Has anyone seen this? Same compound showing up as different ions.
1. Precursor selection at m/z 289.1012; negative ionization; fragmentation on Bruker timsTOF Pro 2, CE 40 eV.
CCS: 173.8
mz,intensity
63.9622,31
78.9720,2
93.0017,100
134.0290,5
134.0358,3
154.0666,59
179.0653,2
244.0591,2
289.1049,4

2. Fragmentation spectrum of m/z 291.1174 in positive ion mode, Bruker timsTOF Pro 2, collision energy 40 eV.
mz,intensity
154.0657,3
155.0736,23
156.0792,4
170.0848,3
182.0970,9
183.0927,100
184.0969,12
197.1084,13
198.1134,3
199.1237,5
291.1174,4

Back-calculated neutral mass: 290.1085 from 289.1012 as [M-H]-, 290.1101 from 291.1174 as [M+H]+.
formula	C15H18N2O2S
fragments	from the [M-H]- precursor, 154.0666 C11H8N-, 134.0290 C4H8NO2S-, 93.0017 C2H5O2S-, 63.9622 O2S-
smiles	CCS(=O)(=O)NC(C)c1ccc(-c2cccnc2)cc1
name	N-{1-[4-(pyridin-3-yl)phenyl]ethyl}ethane-1-sulfonamide
